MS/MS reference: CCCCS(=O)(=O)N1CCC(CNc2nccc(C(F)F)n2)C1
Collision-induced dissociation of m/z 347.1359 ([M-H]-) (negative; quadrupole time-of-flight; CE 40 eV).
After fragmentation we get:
227.112; 100 / 144.038; 41 / 136.043; 4 / 126.048; 7
Ion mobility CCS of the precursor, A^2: 174.9
